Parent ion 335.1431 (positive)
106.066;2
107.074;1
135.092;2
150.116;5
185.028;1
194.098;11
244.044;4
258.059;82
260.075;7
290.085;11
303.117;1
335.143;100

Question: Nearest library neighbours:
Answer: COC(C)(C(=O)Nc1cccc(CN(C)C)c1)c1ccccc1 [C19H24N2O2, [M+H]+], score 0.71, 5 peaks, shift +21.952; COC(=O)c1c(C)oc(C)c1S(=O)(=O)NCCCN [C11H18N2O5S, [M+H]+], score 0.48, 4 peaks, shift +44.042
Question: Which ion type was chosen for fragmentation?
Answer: [M+H]+
Question: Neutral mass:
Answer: 334.1351
Question: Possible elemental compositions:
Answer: C17H22N2O3S (+2.1 ppm), C10H25ClFN4O3P (+6.4 ppm), C14H23F5OS (-9.4 ppm); 63 CHNOPSFCl formulas within 10 ppm
Question: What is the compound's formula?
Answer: C17H22N2O3S
Question: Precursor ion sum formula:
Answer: C17H23N2O3S+
Question: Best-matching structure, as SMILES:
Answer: COCc1ccccc1S(=O)(=O)Nc1ccccc1CN(C)C
Question: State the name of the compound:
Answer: N-{2-[(dimethylamino)methyl]phenyl}-2-(methoxymethyl)benzene-1-sulfonamide
Question: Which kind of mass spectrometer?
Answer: Bruker timsTOF Pro 2
Question: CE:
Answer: 20 eV
Question: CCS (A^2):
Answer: 170.6
